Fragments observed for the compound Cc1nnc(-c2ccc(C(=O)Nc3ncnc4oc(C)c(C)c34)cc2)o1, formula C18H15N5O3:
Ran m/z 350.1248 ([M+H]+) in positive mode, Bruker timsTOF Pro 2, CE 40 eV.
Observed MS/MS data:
S (>30%): 187.051
M (5-30%): 90.034 118.029 147.056 159.056
W (<5%): 146.024 146.036 165.066
